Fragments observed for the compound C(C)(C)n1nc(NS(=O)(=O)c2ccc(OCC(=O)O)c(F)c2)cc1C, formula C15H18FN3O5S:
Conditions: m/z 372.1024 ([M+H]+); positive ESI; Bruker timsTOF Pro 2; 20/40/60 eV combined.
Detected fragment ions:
372.103 100
97.064 32
330.056 29
96.056 24
205.065 9
264.079 7
139.111 6
124.088 5
204.057 5
127.020 4
160.018 4
218.073 4
CCS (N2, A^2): 186.8
